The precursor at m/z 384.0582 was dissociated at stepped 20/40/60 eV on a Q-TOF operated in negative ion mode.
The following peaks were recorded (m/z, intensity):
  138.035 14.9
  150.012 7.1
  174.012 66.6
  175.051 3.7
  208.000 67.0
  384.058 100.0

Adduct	[M-H]-
Neutral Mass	385.0652
Precursor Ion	C19H15ClN3O2S-
Formula	C19H16ClN3O2S
Rdbe	13
Groups	amide, benzene ring, thiazole, aryl chloride
Smiles	Cc1sc(CNC(=O)c2ccc(C(N)=O)cc2)nc1-c1ccc(Cl)cc1
